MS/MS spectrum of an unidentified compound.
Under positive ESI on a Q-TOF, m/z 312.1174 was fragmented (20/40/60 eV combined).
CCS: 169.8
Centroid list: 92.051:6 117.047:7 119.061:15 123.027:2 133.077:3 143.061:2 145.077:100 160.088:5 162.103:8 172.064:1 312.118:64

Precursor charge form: [M+H]+. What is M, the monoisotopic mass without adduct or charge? 311.1092. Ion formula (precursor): C17H18N3OS+. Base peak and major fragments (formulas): 162.103 C9H12N3+, 145.077 C9H9N2+, 119.061 C7H7N2+. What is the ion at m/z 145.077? C9H9N2+. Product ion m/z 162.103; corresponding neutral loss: C8H6OS. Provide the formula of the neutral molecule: C17H17N3OS. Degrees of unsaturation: 11. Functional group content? amide; thioether; benzene ring; pyridine; imidazole. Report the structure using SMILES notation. Cc1cccc2nc(CNC(=O)CSc3ccccc3)cn12.
